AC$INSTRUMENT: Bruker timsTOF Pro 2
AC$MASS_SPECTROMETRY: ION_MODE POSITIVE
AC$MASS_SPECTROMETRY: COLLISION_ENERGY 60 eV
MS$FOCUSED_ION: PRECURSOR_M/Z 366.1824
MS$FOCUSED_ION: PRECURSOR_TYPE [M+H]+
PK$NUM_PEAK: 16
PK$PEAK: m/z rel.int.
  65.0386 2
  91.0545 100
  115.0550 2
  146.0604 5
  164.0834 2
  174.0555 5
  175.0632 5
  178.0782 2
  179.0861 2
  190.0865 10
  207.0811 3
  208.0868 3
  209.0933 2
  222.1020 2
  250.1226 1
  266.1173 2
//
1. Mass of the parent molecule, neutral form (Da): 365.1739
2. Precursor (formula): C21H24N3O3+
3. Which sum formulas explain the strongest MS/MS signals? 190.0865 C11H12NO2+, 175.0632 C10H9NO2+, 91.0545 C7H7+
4. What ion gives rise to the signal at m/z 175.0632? C10H9NO2+
5. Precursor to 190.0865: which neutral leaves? C10H12N2O
6. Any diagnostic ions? 91.0545 = benzyl/tropylium
7. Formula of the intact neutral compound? C21H23N3O3
8. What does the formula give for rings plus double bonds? 12
9. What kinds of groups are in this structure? methoxy; tertiary amine; benzene ring
10. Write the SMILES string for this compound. COc1cc2c(cc1OC)C(c1ccccc1)N(Cc1nnc(C)o1)CC2
